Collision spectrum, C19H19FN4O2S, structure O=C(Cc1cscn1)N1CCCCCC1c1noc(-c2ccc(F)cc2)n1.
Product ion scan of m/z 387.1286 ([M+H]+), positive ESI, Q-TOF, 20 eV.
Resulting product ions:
>30%: m/z 223.0904 262.1355 387.1295
5-30%: m/z 98.0970 369.1187
<5%: m/z 123.0242 126.0015 248.0857
